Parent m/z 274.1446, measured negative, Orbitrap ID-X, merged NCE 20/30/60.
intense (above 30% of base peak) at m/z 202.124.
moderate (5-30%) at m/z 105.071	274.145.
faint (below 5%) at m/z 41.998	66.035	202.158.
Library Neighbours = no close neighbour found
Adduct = [M-H]-
Candidate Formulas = C16H21NO3 (-1.0 ppm), C11H22ClN5O (+2.1 ppm), C10H22N5O2P (+2.8 ppm); 7 CHNOPSFCl formulas within 5 ppm
Formula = C16H21NO3
Fragments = 202.124 C13H16NO-; 105.071 C8H9-
Smiles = Cc1ccc(C(=O)N(CCC(=O)O)CC2CC2)cc1C
